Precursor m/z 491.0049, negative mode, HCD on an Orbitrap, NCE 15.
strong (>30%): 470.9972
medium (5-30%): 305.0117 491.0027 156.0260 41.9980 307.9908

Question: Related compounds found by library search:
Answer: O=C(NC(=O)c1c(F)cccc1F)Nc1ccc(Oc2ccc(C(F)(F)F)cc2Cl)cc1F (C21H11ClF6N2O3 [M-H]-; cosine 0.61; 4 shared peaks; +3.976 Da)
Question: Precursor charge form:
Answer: [M-H]-
Question: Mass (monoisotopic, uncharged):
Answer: 492.0123
Question: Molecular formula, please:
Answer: C17H9ClF8N2O4
Question: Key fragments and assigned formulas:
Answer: 470.9972 C17H7ClF7N2O4-; 305.0117 C9H7ClF5N2O2-; 41.9980 CNO-
Question: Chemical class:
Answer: Benzenoids / Phenol ethers
Question: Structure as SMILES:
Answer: O=C(NC(=O)c1c(F)cccc1F)Nc1ccc(OC(F)(F)C(F)OC(F)(F)F)c(Cl)c1
Question: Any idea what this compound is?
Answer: Novaluron
